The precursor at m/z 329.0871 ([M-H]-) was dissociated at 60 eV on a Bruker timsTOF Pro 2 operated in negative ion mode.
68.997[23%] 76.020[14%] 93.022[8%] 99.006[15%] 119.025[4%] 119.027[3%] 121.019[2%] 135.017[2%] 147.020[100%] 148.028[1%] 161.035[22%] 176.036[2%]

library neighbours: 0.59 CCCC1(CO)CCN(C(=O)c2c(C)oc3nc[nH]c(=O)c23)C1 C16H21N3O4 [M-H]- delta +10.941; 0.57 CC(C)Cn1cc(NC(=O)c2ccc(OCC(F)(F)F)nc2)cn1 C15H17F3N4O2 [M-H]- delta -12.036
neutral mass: 330.0940
formula: C13H13F3N4O3
fragments: 161.035 C8H5N2O2-, 147.020 C7H3N2O2-, 119.025 C6H3N2O-, 99.006 C2H2F3O-
smiles: Cc1noc(C(C)NC(=O)c2ccc(OCC(F)(F)F)nc2)n1
